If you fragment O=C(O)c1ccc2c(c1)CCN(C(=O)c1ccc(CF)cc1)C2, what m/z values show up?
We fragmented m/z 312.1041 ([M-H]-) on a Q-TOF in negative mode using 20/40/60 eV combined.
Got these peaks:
>30%:
268.1144 [C17H15FNO-] 312.1048 [C18H15FNO3-]
5-30%:
130.0660 [C9H8N-] 248.1086 [C17H14NO-]
<5%:
128.0499 [C9H6N-]
CCS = 187.2
